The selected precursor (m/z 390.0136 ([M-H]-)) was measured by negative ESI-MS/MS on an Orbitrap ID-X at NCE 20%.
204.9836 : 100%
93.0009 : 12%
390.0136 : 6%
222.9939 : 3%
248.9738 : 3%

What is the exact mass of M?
391.0205
Formulas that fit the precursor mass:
C13H13NO11S (-0.1 ppm), C14H12ClF2N3O4S (+0.9 ppm), C16H13Cl2F2NO4 (+4.9 ppm); 103 CHNOPSFCl formulas within 5 ppm
Formula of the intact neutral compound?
C14H12ClF2N3O4S
Assigned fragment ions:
93.0009 C2H5O2S-
Canonical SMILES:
CCS(=O)(=O)c1ncc(Cl)c(C(=O)Nc2ccc(OC(F)F)cc2)n1
Identify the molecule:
5-chloro-N-[4-(difluoromethoxy)phenyl]-2-(ethylsulfonyl)pyrimidine-4-carboxamide
